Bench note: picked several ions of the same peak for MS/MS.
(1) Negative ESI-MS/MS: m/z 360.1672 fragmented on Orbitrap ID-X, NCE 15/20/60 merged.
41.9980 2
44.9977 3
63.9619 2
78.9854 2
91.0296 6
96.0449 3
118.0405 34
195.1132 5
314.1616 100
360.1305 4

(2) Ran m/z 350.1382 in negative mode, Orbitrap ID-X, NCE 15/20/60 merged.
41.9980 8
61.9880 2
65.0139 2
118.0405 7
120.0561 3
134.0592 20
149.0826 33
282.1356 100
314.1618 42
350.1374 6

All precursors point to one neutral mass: 315.1690 from 360.1672 as [M+HCOO]-; 315.1688 from 350.1382 as [M+Cl]-.
Determine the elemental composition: C16H21N5O2. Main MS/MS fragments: from the [M+HCOO]- precursor, 314.1616 C16H20N5O2-, 195.1132 C10H15N2O2-, 118.0405 C6H4N3-, 96.0449 C5H6NO-. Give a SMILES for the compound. CC(C)C(NC(=O)C1CCCC(=O)N1)c1nnc2ccccn12.
